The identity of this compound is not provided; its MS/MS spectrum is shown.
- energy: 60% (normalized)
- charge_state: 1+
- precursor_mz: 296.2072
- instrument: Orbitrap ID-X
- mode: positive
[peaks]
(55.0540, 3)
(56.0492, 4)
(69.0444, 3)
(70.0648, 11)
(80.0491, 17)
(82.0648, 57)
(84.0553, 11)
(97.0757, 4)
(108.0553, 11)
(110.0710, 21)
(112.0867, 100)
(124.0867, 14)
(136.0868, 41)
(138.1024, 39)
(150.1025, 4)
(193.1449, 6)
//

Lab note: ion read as [M+H]+, so M = 296.2072 - 1.0073 = 295.1999 Da.
Mass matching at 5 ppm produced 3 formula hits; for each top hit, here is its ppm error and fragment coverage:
C9H26ClN9 -0.2 ppm, 5%
C13H29NO6 +1.5 ppm, 0%
C14H25N5O2 -3.1 ppm, 98%
Formula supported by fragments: C14H25N5O2, -3.1 ppm, RDBE 5.
Here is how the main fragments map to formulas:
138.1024 C7H12N3+, loss of C7H14N2O2
136.0868 C7H10N3+, loss of C7H16N2O2
124.0867 C6H10N3+, loss of C8H16N2O2
112.0867 C5H10N3+, loss of C9H16N2O2
110.0710 C5H8N3+, loss of C9H18N2O2
108.0553 C5H6N3+, loss of C9H20N2O2
82.0648 C5H8N+, loss of C9H18N4O2
80.0491 C5H6N+, loss of C9H20N4O2
70.0648 C4H8N+, loss of C10H18N4O2
For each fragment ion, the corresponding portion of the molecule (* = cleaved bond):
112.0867 *N(*)c1nccn1CC
110.0710 *N(*)c1nccn1CC
108.0553 *N(*)c1nccn1CC
The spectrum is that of 2-(4-(1-ethyl-1H-imidazol-2-yl)piperazin-1-yl)-N-(2-methoxyethyl)acetamide, C14H25N5O2, SMILES CCn1ccnc1N1CCN(CC(=O)NCCOC)CC1.
